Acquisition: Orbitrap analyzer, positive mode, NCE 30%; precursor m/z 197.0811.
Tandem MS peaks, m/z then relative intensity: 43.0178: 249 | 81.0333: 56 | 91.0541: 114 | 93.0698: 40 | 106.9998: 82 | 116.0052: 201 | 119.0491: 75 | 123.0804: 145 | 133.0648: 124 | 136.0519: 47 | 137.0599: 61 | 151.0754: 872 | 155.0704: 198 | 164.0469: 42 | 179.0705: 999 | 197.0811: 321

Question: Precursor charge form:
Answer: [M+H]+
Question: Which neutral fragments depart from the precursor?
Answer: H2O (water) to 179.0705
Question: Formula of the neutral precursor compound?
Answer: C10H12O4
Question: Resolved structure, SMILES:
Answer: COc1cc(O)c(C(C)=O)c(OC)c1
Question: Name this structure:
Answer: Xanthoxylin
